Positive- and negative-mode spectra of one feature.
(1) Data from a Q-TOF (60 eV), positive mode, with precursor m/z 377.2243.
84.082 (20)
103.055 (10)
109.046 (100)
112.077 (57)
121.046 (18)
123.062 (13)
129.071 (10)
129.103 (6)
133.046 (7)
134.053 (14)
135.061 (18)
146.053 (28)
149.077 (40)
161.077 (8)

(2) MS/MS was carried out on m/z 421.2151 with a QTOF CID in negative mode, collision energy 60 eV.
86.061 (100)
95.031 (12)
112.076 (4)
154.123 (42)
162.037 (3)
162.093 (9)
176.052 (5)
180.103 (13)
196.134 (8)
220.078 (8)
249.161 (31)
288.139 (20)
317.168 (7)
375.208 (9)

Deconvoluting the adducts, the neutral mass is 376.2170 from 377.2243 as [M+H]+; 376.2169 from 421.2151 as [M+HCOO]-.
{"formula": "C21H29FN2O3", "fragments": "from the [M+H]+ precursor, 149.077 C10H10F+; 146.053 C10H7F+; 112.077 C6H10NO+; 109.046 C7H6F+; 84.082 C5H10N+", "smiles": "CC(C)C(=O)N1CCC(C(=O)NC2(c3cccc(F)c3)CCOCC2)CC1", "name": "N-[4-(3-fluorophenyl)oxan-4-yl]-1-(2-methylpropanoyl)piperidine-4-carboxamide"}
